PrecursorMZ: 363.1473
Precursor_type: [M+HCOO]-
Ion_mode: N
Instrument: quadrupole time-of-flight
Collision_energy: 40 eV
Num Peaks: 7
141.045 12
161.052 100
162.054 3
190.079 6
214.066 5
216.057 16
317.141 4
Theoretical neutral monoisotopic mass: 318.1492
So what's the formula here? C16H19FN4O2
Functional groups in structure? urea, benzene ring, imidazole, aryl fluoride
Candidate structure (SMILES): CC1(NC(=O)NCc2ccc(-n3ccnc3)c(F)c2)CCOC1
Name: 1-{[3-fluoro-4-(1H-imidazol-1-yl)phenyl]methyl}-3-(3-methyloxolan-3-yl)urea
